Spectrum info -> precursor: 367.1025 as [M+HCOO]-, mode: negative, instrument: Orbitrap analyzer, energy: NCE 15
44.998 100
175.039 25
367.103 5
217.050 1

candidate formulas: C10H19FN6OS2 (-0.9 ppm), C17H17ClF2N2 (-1.7 ppm), C15H21F3S2 (+1.9 ppm), C16H18O7 (-3.0 ppm), C12H14F4N4O2 (-3.1 ppm); 32 CHNOPSFCl formulas within 5 ppm
formula: C16H18O7
rdbe: 8
smiles: Cc1cc(=O)oc2cc(OC3OC(C)C(O)C(O)C3O)ccc12
name: 4-Methylumbelliferyl-alpha-L-rhamnopyranoside
